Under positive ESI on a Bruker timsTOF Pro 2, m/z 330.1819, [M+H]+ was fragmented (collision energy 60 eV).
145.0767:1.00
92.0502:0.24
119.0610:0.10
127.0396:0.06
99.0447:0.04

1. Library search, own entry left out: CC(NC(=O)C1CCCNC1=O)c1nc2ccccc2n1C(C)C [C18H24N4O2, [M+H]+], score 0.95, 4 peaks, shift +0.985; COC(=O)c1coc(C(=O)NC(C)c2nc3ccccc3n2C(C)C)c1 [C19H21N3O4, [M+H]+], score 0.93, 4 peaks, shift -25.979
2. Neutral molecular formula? C18H23N3O3
3. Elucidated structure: COC(=O)C1CC1C(=O)NC(C)c1nc2ccccc2n1C(C)C
